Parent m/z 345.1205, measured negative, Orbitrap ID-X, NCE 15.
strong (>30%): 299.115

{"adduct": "[M+HCOO]-", "candidate_formulas": "C15H16N4O3 (+0.2 ppm), C7H18ClFN8O2 (-0.8 ppm), C9H22Cl2N6O (-3.1 ppm); 18 CHNOPSFCl formulas within 5 ppm", "formula": "C15H16N4O3", "fragments": "299.115 C15H15N4O3-", "neutral_losses": "CH2O2 (formic acid from the adduct) to 299.115", "groups": "amide; lactam; benzene ring; pyrazole", "smiles": "CC(C)n1cc(NC(=O)c2ccc3c(c2)NC(=O)CO3)cn1"}
